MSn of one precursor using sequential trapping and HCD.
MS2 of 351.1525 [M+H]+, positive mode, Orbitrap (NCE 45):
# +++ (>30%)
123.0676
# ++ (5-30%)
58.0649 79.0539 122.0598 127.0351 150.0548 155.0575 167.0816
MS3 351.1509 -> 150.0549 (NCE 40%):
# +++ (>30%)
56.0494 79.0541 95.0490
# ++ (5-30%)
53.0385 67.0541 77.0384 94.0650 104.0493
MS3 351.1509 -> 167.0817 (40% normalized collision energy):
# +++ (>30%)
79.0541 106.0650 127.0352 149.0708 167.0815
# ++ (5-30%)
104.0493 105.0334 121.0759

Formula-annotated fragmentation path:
C18H21F2N2O3+ -(C10H13F2NO)-> C8H8NO2+
C18H21F2N2O3+ -(C10H10F2O)-> C8H11N2O2+
Predicted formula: C18H20F2N2O3. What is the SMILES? CCc1cc(C(=O)NC(CC)C(O)c2c(F)cccc2F)cc(=O)[nH]1.
